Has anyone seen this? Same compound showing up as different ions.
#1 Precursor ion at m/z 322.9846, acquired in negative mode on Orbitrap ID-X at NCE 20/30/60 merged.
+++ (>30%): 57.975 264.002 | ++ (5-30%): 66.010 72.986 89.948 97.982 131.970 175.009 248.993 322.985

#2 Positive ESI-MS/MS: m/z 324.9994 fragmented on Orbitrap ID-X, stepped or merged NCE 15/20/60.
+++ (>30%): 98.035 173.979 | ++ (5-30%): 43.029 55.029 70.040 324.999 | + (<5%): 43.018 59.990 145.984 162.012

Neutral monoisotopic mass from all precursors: 323.9919 from 322.9846 as [M-H]-; 323.9921 from 324.9994 as [M+H]+.
Q: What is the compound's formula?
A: C10H8N6OS3
Q: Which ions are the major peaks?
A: from the [M-H]- precursor, 131.970 C2H2N3S2-, 97.982 C2N3S-, 57.975 CNS-
Q: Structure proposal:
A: Nc1nnc(SCC(=O)Nc2cccc3nsnc23)s1
